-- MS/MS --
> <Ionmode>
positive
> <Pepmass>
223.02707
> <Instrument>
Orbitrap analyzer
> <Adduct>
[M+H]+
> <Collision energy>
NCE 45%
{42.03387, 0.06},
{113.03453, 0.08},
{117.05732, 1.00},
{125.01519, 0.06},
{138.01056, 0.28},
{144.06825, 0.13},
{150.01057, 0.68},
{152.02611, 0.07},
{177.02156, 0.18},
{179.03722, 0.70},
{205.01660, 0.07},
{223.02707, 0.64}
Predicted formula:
C10H7ClN2O2
Chemical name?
1-(2-Chlorophenyl)-1H-imidazole-5-carboxylic acid
2D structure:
O=C(O)c1cncn1-c1ccccc1Cl
